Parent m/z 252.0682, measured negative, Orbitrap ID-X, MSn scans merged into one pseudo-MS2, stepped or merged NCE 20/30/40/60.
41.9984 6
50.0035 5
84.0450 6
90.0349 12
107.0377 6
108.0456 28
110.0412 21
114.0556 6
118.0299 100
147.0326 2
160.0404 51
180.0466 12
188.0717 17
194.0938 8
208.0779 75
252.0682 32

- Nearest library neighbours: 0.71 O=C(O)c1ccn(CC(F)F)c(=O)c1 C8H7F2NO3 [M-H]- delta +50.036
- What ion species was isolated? [M-H]-
- Determine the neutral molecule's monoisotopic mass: 253.0750
- Possible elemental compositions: C12H12FNO4 (+1.7 ppm), C10H14F3NOS (+2.6 ppm), C9H13F2NO5 (-2.8 ppm), C8H17ClN3O2P (+3.1 ppm), C7H16ClN5OS (-3.7 ppm); 9 CHNOPSFCl formulas within 5 ppm
- Assigned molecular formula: C12H12FNO4
- What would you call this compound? 4-fluoro-3-[(2S)-oxolane-2-amido]benzoic acid
- Please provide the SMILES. O=C(O)c1ccc(F)c(NC(=O)C2CCCO2)c1
